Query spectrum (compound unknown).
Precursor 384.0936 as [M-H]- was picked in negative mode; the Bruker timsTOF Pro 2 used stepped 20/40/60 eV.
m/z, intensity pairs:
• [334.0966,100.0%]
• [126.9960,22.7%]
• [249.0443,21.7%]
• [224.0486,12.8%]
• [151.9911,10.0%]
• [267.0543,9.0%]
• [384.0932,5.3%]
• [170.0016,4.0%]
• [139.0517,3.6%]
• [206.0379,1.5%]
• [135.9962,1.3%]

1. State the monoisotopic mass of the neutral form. 385.1005
2. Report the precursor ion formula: C17H17ClF2N3O3-
3. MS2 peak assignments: 334.0966 C16H17ClN3O3-; 224.0486 C11H11ClNO2-; 170.0016 C7H5ClNO2-
4. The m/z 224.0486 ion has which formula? C11H11ClNO2-
5. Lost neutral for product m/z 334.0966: CF2
6. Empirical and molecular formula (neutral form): C17H18ClF2N3O3
7. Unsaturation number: 9
8. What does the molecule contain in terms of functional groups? amide; benzene ring; aryl chloride
9. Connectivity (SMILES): n1c(C2CC2)noc1C(NC(=O)c1cc(Cl)ccc1OC(F)F)C(C)C
10. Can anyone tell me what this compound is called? 5-chloro-N-[1-(3-cyclopropyl-1,2,4-oxadiazol-5-yl)-2-methylpropyl]-2-(difluoromethoxy)benzamide
